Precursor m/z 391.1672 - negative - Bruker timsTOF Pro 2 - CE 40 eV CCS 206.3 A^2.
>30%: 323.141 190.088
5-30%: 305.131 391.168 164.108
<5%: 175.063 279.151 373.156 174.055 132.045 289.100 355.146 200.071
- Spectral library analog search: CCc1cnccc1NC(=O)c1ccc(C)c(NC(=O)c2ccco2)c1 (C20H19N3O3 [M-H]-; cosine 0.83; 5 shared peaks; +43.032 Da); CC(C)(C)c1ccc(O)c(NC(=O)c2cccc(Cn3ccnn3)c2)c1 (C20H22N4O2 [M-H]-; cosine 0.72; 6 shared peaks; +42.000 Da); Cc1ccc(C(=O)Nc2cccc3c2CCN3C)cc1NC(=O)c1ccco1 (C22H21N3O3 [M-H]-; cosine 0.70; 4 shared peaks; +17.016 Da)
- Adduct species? [M-H]-
- Which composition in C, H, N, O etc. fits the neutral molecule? C23H24N2O4
- State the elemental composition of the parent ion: C23H23N2O4-
- Which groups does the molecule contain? amide, phenol, benzene ring, furan
- Structure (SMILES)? c1cc(C(C)(C)C)cc(NC(=O)c2ccc(C)c(NC(=O)c3ccco3)c2)c1O
